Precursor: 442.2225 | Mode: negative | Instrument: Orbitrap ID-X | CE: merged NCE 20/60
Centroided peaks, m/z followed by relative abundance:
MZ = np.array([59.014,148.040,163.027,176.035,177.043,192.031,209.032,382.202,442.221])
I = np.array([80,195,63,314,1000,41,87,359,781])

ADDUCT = [M-H]-
NEUTRAL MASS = 443.2308
NEUTRAL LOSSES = C2H4O2 (acetic acid) to 382.202
FORMULA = C25H33NO6
RDBE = 10
CLASS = Isoindoles and derivatives / Isoindoles
GROUPS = ester, lactam, phenol, alcohol, benzene ring
NAME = Chartarlactam K
SMILES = CC(=O)OC1C(O)CC2(C)C(CCC(C)C23Cc2c(O)cc4c(c2O3)CNC4=O)C1(C)C
REPORTED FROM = Stachybotrys chartarum
